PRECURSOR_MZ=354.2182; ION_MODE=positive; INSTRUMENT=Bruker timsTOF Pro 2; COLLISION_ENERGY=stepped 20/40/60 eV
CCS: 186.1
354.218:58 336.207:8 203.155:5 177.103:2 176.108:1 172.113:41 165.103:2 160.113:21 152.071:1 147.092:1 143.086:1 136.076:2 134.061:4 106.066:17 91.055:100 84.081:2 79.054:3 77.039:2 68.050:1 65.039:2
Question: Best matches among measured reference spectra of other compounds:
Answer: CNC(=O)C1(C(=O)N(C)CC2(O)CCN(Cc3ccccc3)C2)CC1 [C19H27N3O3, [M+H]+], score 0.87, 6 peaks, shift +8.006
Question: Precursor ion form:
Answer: [M+H]+
Question: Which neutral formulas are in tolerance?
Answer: C21H27N3O2 (+1.7 ppm), C17H33ClFNO3 (-6.7 ppm), C9H24F5N9 (+9.7 ppm); 33 CHNOPSFCl formulas within 10 ppm
Question: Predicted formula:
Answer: C21H27N3O2
Question: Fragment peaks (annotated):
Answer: 172.113 C12H14N+, 160.113 C11H14N+, 91.055 C7H7+
Question: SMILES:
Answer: Cc1ccc(C(=O)N(C)CC2(O)CCN(Cc3ccccc3)C2)nc1C
Question: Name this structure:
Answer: N-[(1-benzyl-3-hydroxypyrrolidin-3-yl)methyl]-N,5,6-trimethylpyridine-2-carboxamide
